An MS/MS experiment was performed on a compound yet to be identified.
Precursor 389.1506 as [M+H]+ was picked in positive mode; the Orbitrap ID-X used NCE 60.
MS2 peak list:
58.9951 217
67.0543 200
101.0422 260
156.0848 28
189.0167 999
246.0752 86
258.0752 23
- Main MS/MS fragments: 101.0422 C5H9S+; 67.0543 C5H7+; 58.9951 C2H3S+
- Ion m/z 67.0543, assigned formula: C5H7+
- Which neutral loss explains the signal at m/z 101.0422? C13H15F3N2O2
- Assigned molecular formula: C18H23F3N2O2S
- Sum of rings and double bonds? 7
- Present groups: amide, tertiary amine, thioether, benzene ring, trifluoromethyl
- Which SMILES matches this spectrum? O=C(c1ccc(OC(F)(F)F)cc1)N1CCCN(C2CCSCC2)CC1
